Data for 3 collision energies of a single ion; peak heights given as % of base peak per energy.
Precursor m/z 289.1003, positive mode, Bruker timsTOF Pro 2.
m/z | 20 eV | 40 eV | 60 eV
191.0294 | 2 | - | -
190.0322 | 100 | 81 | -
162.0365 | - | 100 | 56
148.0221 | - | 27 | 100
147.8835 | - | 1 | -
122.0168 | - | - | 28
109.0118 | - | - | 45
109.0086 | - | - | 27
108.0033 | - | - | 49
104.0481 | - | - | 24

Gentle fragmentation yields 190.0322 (C10H8NOS+) as the main ion, while stronger fragmentation makes 148.0221 (C8H6NS+) the main ion.
Which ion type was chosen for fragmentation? [M+H]+. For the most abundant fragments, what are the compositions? 190.0322 C10H8NOS+; 162.0365 C9H8NS+; 148.0221 C8H6NS+; 109.0118 C6H5S+; 108.0033 C6H4S+; 104.0481 C7H6N+. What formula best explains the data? C15H16N2O2S. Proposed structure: CN(C(=O)C12CCC(=O)N1c1ccccc1S2)C1CC1.
